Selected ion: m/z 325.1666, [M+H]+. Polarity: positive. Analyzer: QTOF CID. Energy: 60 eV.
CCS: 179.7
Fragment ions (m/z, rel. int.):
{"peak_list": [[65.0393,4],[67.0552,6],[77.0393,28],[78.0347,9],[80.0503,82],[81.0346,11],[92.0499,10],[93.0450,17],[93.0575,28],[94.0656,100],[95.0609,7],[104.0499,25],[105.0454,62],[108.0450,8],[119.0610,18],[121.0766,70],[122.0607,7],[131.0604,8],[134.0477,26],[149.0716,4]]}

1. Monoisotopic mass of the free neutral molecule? 324.1586
2. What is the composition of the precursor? C18H21N4O2+
3. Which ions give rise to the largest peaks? 134.0477 C7H6N2O+; 121.0766 C7H9N2+; 105.0454 C6H5N2+; 104.0499 C7H6N+; 94.0656 C6H8N+; 93.0575 C6H7N+; 80.0503 C5H6N+; 77.0393 C6H5+
4. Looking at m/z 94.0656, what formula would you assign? C6H8N+
5. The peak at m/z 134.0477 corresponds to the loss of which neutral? C11H15N2O
6. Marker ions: 77.0393 = phenyl
7. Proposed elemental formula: C18H20N4O2
8. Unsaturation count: 11
9. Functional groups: amide, lactam, benzene ring, pyrazole
10. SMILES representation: CC1CN(C(=O)C2CC2c2cnn(C)c2)c2ccccc2NC1=O
